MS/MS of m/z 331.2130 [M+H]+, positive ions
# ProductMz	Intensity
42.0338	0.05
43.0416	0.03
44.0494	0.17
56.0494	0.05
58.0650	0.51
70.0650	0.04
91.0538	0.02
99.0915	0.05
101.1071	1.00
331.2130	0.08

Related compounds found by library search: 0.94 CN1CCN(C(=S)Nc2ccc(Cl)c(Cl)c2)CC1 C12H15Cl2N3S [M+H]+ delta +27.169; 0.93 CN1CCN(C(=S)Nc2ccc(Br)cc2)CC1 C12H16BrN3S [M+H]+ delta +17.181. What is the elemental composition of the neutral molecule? C18H26N4O2. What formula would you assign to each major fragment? 101.1071 C5H13N2+, 99.0915 C5H11N2+, 58.0650 C3H8N+, 56.0494 C3H6N+, 44.0494 C2H6N+. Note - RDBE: 8. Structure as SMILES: C1CN(C(=O)NCC2CC(=O)N(Cc3ccccc3)C2)CCN1C. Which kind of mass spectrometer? Orbitrap ID-X, MSn scans merged into one pseudo-MS2. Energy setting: merged NCE 20/30/40/60.
